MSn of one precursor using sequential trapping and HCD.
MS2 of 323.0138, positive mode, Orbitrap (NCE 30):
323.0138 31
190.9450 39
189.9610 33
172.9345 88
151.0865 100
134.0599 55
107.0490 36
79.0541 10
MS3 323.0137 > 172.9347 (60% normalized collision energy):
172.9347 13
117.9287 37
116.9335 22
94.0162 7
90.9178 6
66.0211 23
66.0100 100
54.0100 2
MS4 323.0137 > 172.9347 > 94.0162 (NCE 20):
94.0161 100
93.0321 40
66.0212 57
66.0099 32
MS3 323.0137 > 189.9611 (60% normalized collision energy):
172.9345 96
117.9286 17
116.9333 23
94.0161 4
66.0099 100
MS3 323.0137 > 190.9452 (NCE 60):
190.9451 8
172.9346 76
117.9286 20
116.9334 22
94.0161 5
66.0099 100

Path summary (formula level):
C12H12BrN4O2+ -(C8H10N2O)-> C4H2BrN2O+ -(Br)-> C4H2N2O+
C12H12BrN4O2+ -(C8H7NO)-> C4H5BrN3O+
Adduct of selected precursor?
[M+H]+
What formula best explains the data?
C12H11BrN4O2
Deduced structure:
C(=O)(NN=Cc1ccccc1OC)c1[nH]ncc1Br
